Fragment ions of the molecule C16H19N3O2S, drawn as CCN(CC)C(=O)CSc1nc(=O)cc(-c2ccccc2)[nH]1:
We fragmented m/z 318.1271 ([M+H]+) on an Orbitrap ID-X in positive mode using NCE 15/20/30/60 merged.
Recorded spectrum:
55.0178 5 C3H3O+
74.0962 44 C4H12N+
91.0541 64
158.0600 50
188.0165 5 C10H6NOS+
217.0430 8 C11H9N2OS+
245.0381 100 C12H9N2O2S+
318.1272 22 C16H20N3O2S+
